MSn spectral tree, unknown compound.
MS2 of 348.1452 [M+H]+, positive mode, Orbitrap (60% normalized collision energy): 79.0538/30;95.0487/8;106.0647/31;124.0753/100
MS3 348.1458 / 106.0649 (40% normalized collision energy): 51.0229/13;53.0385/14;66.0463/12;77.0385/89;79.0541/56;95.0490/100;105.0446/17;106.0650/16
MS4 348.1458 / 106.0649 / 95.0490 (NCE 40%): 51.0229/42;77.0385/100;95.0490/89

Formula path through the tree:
C19H18N5O2+, minus C12H10N4O2 gives C7H8N+
Formula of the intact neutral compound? C19H17N5O2. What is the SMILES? Cc1cnc(-c2nc(-c3cccc(-n4c(C)c[nH]c4=O)c3)no2)c(C)c1. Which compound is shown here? 1-{3-[5-(3,5-dimethylpyridin-2-yl)-1,2,4-oxadiazol-3-yl]phenyl}-5-methyl-2,3-dihydro-1H-imidazol-2-one.
